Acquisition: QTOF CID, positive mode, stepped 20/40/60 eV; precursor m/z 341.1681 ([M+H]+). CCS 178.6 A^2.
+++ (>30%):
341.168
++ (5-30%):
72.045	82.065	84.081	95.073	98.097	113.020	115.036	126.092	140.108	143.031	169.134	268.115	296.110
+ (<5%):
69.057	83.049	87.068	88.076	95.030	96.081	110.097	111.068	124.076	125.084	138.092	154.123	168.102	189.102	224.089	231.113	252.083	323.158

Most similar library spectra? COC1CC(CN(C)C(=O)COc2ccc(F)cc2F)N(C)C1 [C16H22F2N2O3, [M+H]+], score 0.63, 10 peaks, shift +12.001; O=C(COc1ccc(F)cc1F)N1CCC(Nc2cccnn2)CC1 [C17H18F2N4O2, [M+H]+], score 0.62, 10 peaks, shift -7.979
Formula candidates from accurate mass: C16H27ClF2O3 (-2.5 ppm), C17H22F2N2O3 (+2.9 ppm), C11H24N4O8 (+4.1 ppm), C22H25ClO (+4.2 ppm), C12H23ClF2N6O (+5.4 ppm); 45 CHNOPSFCl formulas within 10 ppm
Which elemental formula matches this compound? C17H22F2N2O3
Identify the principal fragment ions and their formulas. 296.110 C15H16F2NO3+, 126.092 C7H12NO+, 82.065 C5H8N+
Which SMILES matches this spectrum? CN(C)C(=O)CC1CCN(C(=O)COc2ccc(F)cc2F)CC1
